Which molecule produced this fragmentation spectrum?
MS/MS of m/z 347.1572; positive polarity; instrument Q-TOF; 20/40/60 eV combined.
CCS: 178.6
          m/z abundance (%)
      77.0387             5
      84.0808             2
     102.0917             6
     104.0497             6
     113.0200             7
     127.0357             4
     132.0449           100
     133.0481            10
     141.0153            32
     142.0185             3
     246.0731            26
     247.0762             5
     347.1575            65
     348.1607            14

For [M+H]+ the neutral molecule weighs 347.1572 - 1.0073 = 346.1499.
67 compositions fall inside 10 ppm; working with C19H20F2N2O2 (+1.8 ppm; RDBE 10).
The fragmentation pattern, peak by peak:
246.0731 C14H10F2NO+, loss of C5H11NO
141.0153 C7H3F2O+, loss of C12H18N2O
132.0449 C8H6NO+, loss of C11H15F2NO
113.0200 C6H3F2+, loss of C13H18N2O2
104.0497 C7H6N+, loss of C12H15F2NO2
102.0917 C5H12NO+, loss of C14H9F2NO
77.0387 C6H5+, loss of C13H16F2N2O2; phenyl
Fragment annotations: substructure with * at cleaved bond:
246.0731 *Cc1ccccc1NC(=O)c1cc(F)ccc1F
141.0153 *C(=O)c1cc(F)ccc1F
132.0449 *Cc1ccccc1NC(*)=O
113.0200 *c1cc(F)ccc1F
The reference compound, O=C(Nc1ccccc1CN1CCC(O)CC1)c1cc(F)ccc1F, has the formula C19H20F2N2O2.
